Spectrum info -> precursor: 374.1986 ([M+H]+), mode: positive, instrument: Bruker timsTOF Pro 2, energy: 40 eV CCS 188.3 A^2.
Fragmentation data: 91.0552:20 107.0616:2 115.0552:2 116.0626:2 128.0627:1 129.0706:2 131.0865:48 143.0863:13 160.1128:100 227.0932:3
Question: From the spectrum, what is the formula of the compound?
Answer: C22H23N5O
Question: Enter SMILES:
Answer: Cc1ccc2c(c1)c(=O)n(C)c1nnc(CN3CCCC3c3ccccc3)n21
